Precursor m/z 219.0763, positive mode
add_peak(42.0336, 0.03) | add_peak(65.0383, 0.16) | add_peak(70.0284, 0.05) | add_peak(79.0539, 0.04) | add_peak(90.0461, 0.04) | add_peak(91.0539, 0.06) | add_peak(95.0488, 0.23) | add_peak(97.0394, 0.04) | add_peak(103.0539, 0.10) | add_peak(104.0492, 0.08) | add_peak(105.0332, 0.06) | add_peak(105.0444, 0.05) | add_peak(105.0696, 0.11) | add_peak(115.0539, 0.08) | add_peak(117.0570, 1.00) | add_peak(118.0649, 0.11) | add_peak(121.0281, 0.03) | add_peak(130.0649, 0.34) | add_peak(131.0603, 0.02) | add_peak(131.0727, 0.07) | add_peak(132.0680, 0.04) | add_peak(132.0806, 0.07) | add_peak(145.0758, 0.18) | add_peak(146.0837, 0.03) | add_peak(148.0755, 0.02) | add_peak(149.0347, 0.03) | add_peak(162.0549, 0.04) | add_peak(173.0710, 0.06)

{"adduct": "[M+H]+", "candidate_formulas": "C11H10N2O3 (-0.5 ppm), C8H14ClF3O (+2.3 ppm), C7H14F3O2P (+3.1 ppm), C6H13F3N2OS (-4.8 ppm); 6 CHNOPSFCl formulas within 5 ppm", "formula": "C11H10N2O3", "precursor_ion": "C11H11N2O3+", "fragments": "173.0710 C10H9N2O+, 146.0837 C9H10N2+, 145.0758 C9H9N2+, 132.0680 C8H8N2+, 105.0332 C7H5O+, 97.0394 C4H5N2O+, 95.0488 C6H7O+, 79.0539 C6H7+", "diagnostic_ions": "105.0332 = benzoyl", "smiles": "Cc1c[nH]c(=O)n1-c1ccc(C(=O)O)cc1", "instrument": "Orbitrap ID-X", "collision_energy": "NCE 60"}
